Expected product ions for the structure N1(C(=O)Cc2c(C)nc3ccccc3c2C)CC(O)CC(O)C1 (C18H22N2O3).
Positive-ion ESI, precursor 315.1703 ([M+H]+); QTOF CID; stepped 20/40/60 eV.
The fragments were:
315.1724=999 [C18H23N2O3+]
170.0976=455 [C12H12N+]
198.0924=182 [C13H12NO+]
297.1612=46 [C18H21N2O2+]
156.0817=33 [C11H10N+]
157.0892=24 [C11H11N+]
Ion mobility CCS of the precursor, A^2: 173.8
